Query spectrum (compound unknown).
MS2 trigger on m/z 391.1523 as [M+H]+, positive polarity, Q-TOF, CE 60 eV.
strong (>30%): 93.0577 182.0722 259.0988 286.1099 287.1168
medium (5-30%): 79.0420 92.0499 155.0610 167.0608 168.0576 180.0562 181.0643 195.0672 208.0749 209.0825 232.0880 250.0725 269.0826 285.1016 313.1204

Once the [M+H]+ adduct is accounted for, M = 391.1523 - 1.0073 = 390.1450 Da.
136 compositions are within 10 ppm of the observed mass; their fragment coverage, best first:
C20H18N6O3 +2.5 ppm, 98%
C11H20FN10O3P +2.2 ppm, 85%
C18H23N4O4P -1.7 ppm, 84%
Most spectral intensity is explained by C20H18N6O3; it sits at +2.5 ppm with RDBE 15.
Explained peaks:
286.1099 C17H12N5+, loss of C3H7NO3
209.0825 C12H9N4+, loss of C8H10N2O3
195.0672 C11H7N4+, loss of C9H12N2O3
93.0577 C6H7N+, loss of C14H12N5O3
92.0499 C6H6N+, loss of C14H13N5O3
Output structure O=C(NOCCO)c1cc(-c2cccnc2)nc2c1cnn2Cc1cccnc1, formula C20H18N6O3.
